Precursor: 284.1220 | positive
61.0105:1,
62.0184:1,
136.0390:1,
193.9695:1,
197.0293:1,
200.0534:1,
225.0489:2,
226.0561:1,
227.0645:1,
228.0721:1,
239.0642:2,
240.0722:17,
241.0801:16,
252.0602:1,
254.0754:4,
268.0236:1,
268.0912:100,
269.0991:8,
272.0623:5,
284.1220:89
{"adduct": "[M]+", "formula": "C16H18N3S+", "fragments": "269.0991 C15H15N3S+, 268.0912 C15H14N3S+, 254.0754 C14H12N3S+, 241.0801 C14H13N2S+, 240.0722 C14H12N2S+", "groups": "aniline nitrogen; benzene ring", "smiles": "CN(C)c1ccc2nc3ccc(=[N+](C)C)cc-3sc2c1", "name": "3-N,3-N,7-N,7-N-tetramethylphenothiazin-5-ium-3,7-diamine", "instrument": "Orbitrap ID-X", "collision_energy": "merged NCE 20/60"}
